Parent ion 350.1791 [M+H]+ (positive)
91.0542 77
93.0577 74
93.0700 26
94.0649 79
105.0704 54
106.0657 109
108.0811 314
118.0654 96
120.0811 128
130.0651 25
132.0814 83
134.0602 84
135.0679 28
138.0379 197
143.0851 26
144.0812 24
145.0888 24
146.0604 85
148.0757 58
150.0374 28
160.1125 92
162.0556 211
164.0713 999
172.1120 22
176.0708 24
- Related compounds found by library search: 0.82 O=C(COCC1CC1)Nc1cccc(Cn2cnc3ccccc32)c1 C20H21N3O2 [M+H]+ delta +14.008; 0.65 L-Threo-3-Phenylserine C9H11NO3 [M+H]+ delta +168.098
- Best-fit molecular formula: C19H27NO3S
- Note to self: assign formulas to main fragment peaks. 164.0713 C9H10NO2+, 162.0556 C9H8NO2+, 160.1125 C11H14N+, 138.0379 C7H8NS+, 120.0811 C8H10N+, 118.0654 C8H8N+, 108.0811 C7H10N+, 106.0657 C7H8N+
- Candidate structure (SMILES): O=C(COCC1CC1)Nc1cccc(CS(=O)C2CCCCC2)c1
- Identify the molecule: N-{3-[(cyclohexanesulfinyl)methyl]phenyl}-2-(cyclopropylmethoxy)acetamide
- MS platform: Bruker timsTOF Pro 2
- Collision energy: 40 eV
- Collision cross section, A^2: 187.7
